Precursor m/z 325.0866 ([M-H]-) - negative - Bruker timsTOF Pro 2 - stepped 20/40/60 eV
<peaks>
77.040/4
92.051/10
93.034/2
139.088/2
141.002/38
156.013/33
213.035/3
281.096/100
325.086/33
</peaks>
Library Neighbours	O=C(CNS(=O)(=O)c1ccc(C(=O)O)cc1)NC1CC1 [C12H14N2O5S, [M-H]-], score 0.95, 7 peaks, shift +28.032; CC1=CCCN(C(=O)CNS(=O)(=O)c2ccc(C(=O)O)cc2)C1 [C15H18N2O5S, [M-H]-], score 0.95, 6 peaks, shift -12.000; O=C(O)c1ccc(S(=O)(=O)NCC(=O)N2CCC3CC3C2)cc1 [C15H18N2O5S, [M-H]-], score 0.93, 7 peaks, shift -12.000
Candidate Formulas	C14H18N2O5S (+0.7 ppm), C15H19FN2OS2 (+4.9 ppm), C14H25Cl2O2P (-9.3 ppm); 79 CHNOPSFCl formulas within 10 ppm
Formula	C14H18N2O5S
Smiles	CCC1CC1NC(=O)CNS(=O)(=O)c1ccc(C(=O)O)cc1
Name	rac-4-[({[(1R,2R)-2-ethylcyclopropyl]carbamoyl}methyl)sulfamoyl]benzoic acid
